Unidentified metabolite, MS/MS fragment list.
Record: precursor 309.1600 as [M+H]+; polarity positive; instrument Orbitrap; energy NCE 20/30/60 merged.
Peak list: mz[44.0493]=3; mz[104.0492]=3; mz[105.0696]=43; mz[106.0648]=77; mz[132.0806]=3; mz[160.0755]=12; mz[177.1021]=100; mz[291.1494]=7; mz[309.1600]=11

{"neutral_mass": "308.1525", "fragments": "177.1021 C10H13N2O+, 106.0648 C7H8N+, 105.0696 C8H9+", "formula": "C19H20N2O2", "rdbe": "11", "groups": "amide; lactam; benzene ring", "smiles": "c1ccccc1N1CCC(NC(=O)Cc2ccccc2C)C1=O"}
